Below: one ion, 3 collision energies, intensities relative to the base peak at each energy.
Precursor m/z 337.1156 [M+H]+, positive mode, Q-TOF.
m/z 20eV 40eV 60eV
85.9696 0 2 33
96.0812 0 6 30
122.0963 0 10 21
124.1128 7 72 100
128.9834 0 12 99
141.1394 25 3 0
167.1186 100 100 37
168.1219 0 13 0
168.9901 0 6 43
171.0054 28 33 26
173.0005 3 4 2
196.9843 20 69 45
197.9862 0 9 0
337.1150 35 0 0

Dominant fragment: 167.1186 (C9H15N2O+) at low energy, 124.1128 (C8H14N+) at high energy.
Fragment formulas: 196.9843 C7H5N2OS2+, 171.0054 C6H7N2S2+, 168.9901 C6H5N2S2+, 167.1186 C9H15N2O+, 141.1394 C8H17N2+, 124.1128 C8H14N+, 122.0963 C8H12N+, 96.0812 C6H10N+
What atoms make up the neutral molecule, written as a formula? C15H20N4OS2
Can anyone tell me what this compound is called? 1-(1-cyclopropylpiperidin-4-yl)-3-{5-methylthieno[2,3-d][1,3]thiazol-2-yl}urea
Predicted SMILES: Cc1cc2sc(NC(=O)NC3CCN(C4CC4)CC3)nc2s1
